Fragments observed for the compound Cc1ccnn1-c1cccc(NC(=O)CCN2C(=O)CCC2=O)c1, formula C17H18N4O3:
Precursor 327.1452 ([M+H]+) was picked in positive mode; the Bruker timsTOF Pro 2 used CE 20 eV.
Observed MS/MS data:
        mz          I Annotation
--------------------------------
  112.0393          2   C5H6NO2+
  126.0556          5   C6H8NO2+
  154.0506        100   C7H8NO3+
  174.1032         86  C10H12N3+
  327.1457         62 C17H19N4O3+
CCS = 171.6
